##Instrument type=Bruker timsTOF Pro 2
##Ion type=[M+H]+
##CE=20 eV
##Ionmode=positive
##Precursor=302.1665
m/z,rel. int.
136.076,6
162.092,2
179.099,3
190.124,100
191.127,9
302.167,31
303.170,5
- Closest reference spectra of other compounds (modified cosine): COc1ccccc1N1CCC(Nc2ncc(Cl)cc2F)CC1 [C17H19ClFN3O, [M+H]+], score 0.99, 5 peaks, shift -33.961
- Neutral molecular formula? C17H20FN3O
- Assign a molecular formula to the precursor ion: C17H21FN3O+
- Formula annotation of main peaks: 190.124 C12H16NO+, 136.076 C8H10NO+
- What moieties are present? methoxy; aniline nitrogen; benzene ring; pyridine; piperidine; aryl fluoride
- Predicted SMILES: Fc1cccnc1NC1CCN(c2ccccc2OC)CC1
